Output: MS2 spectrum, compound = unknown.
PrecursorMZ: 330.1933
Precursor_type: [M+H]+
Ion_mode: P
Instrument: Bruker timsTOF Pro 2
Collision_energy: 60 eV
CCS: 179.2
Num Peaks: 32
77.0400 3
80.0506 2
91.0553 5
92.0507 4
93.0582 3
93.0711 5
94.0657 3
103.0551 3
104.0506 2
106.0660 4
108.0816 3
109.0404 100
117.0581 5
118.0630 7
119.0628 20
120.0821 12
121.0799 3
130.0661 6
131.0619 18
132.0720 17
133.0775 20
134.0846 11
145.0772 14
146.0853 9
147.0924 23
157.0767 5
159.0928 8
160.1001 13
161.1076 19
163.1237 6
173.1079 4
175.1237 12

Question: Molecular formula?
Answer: C17H23N5O2
Question: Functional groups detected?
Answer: amide; imidazole; pyrazole
Question: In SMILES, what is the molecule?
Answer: C(C)n1cnc2c1CCN(C(=O)c1cnn(C)c1)C21CCOCC1
Question: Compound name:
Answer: 1-ethyl-5-(1-methyl-1H-pyrazole-4-carbonyl)-1,5,6,7-tetrahydrospiro[imidazo[4,5-c]pyridine-4,4'-oxane]
